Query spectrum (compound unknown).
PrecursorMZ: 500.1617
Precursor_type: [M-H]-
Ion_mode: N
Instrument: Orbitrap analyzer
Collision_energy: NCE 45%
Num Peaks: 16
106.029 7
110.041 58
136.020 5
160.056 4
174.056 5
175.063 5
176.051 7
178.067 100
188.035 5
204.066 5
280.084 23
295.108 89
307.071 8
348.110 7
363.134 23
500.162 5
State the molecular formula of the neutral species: C28H24FN3O5
Which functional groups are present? amide; methoxy; benzene ring; pyridine; aryl fluoride
Structure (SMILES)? COc1cc2nccc(Oc3ccc(NC(=O)C4(C(=O)Nc5ccc(F)cc5)CC4)cc3)c2cc1OC
Best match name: Cabozantinib
